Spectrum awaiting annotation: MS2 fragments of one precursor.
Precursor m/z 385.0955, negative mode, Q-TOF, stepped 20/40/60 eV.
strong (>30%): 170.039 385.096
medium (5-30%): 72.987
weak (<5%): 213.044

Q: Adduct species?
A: [M-H]-
Q: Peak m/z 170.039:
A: C6H8N3OS-
Q: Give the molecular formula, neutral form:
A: C16H17F3N4O2S
Q: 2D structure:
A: O=C(NCCc1ccc(C(F)(F)F)cc1)Nc1nnc(C2CCCO2)s1
Q: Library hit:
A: 3-[5-(oxolan-2-yl)-1,3,4-thiadiazol-2-yl]-1-{2-[4-(trifluoromethyl)phenyl]ethyl}urea
